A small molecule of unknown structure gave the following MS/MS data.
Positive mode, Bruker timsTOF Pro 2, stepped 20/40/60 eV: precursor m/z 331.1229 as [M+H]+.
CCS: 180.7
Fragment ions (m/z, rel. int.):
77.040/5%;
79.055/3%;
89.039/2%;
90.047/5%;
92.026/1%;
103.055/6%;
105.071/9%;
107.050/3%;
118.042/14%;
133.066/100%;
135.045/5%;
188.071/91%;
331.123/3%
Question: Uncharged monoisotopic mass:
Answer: 330.1150
Question: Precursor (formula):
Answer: C16H19N4O2S+
Question: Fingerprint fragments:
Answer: 77.040 = phenyl
Question: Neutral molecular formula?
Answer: C16H18N4O2S
Question: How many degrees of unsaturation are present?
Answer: 10
Question: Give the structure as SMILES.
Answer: CCn1c(C)nnc1SCc1ncc(-c2cccc(OC)c2)o1
